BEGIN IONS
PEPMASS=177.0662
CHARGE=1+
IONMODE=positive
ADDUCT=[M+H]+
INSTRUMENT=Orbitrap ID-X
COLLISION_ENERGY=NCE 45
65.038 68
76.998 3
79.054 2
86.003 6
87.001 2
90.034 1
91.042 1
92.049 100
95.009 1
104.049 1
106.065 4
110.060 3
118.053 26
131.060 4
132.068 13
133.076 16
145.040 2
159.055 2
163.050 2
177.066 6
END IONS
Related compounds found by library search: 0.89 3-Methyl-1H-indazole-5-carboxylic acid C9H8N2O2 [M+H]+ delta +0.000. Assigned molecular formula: C9H8N2O2. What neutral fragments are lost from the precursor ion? CO2 (carbon dioxide) to 133.076, CH2O2 (formic acid (or H2O + CO)) to 131.060. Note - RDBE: 7. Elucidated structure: Cn1nc2ccccc2c1C(=O)O.
